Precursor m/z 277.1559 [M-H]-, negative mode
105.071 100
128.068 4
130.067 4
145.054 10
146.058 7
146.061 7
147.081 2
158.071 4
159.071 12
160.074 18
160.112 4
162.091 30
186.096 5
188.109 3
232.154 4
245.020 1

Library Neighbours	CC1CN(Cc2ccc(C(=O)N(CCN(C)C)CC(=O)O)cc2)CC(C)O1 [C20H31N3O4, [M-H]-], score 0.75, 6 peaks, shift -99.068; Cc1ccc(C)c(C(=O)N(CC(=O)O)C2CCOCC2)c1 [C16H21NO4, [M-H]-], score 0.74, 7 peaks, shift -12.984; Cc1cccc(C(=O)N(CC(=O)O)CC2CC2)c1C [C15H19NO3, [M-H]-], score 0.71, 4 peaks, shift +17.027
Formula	C15H22N2O3
Fragments	162.091 C10H12NO-; 145.054 C9H7NO-; 105.071 C8H9-
Smiles	Cc1ccc(C)c(C(=O)N(CCN(C)C)CC(=O)O)c1
Instrument	Bruker timsTOF Pro 2
Collision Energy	40 eV
Ccs	173.3
